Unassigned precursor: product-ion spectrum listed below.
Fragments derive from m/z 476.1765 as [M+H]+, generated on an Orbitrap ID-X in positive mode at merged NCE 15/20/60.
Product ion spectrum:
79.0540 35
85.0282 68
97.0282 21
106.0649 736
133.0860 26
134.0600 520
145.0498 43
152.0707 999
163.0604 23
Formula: C20H29NO12
Smiles: NC(=O)C(OC1OC(COC2OC(CO)C(O)C(O)C2O)C(O)C(O)C1O)c1ccccc1
